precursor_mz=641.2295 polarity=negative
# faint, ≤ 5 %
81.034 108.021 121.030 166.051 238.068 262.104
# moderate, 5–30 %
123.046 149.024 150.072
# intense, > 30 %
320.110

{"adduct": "[2M-H]-", "neutral_mass": "321.1176", "formula": "C17H17F2NO3", "fragments": "320.110 C17H16F2NO3-; 150.072 C9H9FN-; 149.024 C8H5O3-; 123.046 C7H7O2-", "rdbe": "9", "smiles": "CC(CNC(=O)COc1ccccc1O)c1ccc(F)cc1F", "instrument": "Bruker timsTOF Pro 2", "collision_energy": "40 eV", "ccs": "236.1"}
